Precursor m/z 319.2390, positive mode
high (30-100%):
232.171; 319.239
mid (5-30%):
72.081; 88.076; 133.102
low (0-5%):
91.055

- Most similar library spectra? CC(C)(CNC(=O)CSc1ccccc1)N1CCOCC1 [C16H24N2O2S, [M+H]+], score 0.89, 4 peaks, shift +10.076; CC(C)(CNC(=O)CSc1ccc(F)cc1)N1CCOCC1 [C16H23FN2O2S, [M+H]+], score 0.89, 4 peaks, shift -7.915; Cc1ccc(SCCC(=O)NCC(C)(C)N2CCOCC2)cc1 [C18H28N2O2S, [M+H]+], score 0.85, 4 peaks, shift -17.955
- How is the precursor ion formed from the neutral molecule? [M+H]+
- Calculate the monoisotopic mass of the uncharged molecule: 318.2307
- Predicted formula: C19H30N2O2
- Precursor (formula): C19H31N2O2+
- Peak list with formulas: 232.171 C15H22NO+, 133.102 C10H13+, 91.055 C7H7+, 88.076 C4H10NO+, 72.081 C4H10N+
- How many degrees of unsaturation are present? 6
- Identify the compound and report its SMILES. CCCC(C(=O)NCC(C)(C)N1CCOCC1)c1ccccc1
- Assigned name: N-[2-methyl-2-(morpholin-4-yl)propyl]-2-phenylpentanamide
- Instrument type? Bruker timsTOF Pro 2
- Energy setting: 20 eV
- CCS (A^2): 180.1
